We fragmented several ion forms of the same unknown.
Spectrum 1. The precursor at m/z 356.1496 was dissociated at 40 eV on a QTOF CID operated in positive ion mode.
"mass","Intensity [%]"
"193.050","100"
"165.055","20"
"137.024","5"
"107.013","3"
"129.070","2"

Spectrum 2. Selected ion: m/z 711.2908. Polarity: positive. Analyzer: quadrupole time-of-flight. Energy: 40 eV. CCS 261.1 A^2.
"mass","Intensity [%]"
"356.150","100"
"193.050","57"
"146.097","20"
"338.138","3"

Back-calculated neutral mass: 355.1423 from 356.1496 as [M+H]+, 355.1418 from 711.2908 as [2M+H]+.
Question: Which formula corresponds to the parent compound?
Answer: C20H21NO5
Question: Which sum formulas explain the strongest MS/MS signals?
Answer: from the [M+H]+ precursor, 193.050 C10H9O4+, 165.055 C9H9O3+, 137.024 C7H5O3+
Question: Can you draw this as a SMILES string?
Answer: COc1cc(C(=O)N2CCc3ccccc3C2CO)cc2c1OCCO2
Question: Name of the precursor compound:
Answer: [2-(8-methoxy-2,3-dihydro-1,4-benzodioxine-6-carbonyl)-1,2,3,4-tetrahydroisoquinolin-1-yl]methanol
